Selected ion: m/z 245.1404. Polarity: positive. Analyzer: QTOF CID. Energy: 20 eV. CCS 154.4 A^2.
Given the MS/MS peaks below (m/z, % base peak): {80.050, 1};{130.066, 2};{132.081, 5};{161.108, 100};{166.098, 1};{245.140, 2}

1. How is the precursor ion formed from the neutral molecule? [M+H]+
2. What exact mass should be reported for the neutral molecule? 244.1324
3. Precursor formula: C13H17N4O+
4. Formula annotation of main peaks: 161.108 C10H13N2+, 132.081 C9H10N+
5. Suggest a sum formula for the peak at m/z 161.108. C10H13N2+
6. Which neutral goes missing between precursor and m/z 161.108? C3H4N2O
7. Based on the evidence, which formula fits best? C13H16N4O
8. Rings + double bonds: 8
9. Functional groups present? tertiary amine, pyridine, pyrrolidine
10. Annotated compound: 3-{1-[(3-methyl-1,2,4-oxadiazol-5-yl)methyl]pyrrolidin-2-yl}pyridine
11. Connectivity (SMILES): c1(C)noc(CN2CCCC2c2cccnc2)n1
